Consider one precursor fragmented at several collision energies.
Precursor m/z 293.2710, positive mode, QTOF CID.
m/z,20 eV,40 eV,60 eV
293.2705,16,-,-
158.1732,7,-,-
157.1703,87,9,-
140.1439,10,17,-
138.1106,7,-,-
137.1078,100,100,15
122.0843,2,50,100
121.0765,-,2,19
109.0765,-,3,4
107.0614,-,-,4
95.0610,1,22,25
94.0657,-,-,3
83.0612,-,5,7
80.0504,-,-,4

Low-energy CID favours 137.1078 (C8H13N2+), whereas high-energy CID favours 122.0843 (C7H10N2+).
adduct	[M+H]+
formula	C17H32N4
smiles	C(C)(C)(C)c1n[nH]cc1CNC1CC(C)(C)NC(C)(C)C1
